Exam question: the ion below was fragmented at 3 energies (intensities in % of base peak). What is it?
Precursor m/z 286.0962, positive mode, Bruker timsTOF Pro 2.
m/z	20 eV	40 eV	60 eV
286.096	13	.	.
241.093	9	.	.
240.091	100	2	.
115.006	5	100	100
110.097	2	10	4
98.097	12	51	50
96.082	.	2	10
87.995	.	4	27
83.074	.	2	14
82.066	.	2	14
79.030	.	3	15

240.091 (C11H15ClN3O+) is most intense at low collision energy but is overtaken by 115.006 (C4H4ClN2+) at high collision energy.
Fragmented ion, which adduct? [M+H]+. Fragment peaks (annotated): 240.091 C11H15ClN3O+, 115.006 C4H4ClN2+, 98.097 C6H12N+, 96.082 C6H10N+, 83.074 C5H9N+, 82.066 C5H8N+, 79.030 C4H3N2+. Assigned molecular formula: C12H16ClN3O3. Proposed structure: CC1(C)CCN(C(=O)Cn2cc(Cl)cn2)C1C(=O)O.
